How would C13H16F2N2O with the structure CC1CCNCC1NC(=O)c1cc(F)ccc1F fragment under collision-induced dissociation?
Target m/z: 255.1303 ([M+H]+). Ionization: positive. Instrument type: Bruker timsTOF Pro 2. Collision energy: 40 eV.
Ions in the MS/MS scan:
Low abundance (<5%): 69.0703 [C5H9+]. Less abundant (5-30%): 113.0199 [C6H3F2+], 238.1044 [C13H14F2NO+]. Abundant (>30%): 98.0969 [C6H12N+], 141.0153 [C7H3F2O+].
Collision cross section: 156.1
